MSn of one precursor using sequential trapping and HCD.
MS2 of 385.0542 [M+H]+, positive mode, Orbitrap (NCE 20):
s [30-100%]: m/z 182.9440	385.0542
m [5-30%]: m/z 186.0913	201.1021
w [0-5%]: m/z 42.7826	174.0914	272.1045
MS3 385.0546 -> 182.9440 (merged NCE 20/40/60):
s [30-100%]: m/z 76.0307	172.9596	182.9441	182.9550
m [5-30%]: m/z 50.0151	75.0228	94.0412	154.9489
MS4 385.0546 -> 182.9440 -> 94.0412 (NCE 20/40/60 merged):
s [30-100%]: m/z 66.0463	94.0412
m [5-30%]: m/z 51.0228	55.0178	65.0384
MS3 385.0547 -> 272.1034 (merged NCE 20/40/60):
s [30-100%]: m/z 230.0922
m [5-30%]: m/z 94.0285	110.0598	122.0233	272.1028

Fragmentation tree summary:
C19H18BrN2O2+ -(C12H14N2O)-> C7H4BrO+
Formula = C19H17BrN2O2
Smiles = CN1C(=O)C2(CCN(C(=O)c3cccc(Br)c3)C2)c2ccccc21
